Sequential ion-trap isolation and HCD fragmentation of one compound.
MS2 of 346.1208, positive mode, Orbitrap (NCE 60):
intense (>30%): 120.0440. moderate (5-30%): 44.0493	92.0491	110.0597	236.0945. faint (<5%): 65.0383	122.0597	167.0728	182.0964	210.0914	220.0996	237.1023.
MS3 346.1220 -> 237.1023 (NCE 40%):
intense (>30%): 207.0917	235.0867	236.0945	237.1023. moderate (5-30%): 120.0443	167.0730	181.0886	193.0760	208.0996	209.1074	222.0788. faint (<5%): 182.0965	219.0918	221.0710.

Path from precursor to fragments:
C17H20N3O3S+ -(C2H7NO2S)-> C15H13N2O+
- Ion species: [M+H]+
- Anyone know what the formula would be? C17H19N3O3S
- Top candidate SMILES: c1cc2c(cc1S(=O)(=O)N(C)C)N(C(=O)c1ccc(C)nc1)CC2
